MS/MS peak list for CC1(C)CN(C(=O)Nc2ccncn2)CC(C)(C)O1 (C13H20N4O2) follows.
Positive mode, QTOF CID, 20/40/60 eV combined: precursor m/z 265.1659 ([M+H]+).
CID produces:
265.1666|100 [C13H21N4O2+] 122.0351|98 [C5H4N3O+] 126.1282|43 [C8H16N+] 144.1386|43 [C8H18NO+] 73.0654|21 [C4H9O+] 170.1180|18 [C9H16NO2+] 97.0401|11 96.0560|9 [C4H6N3+]
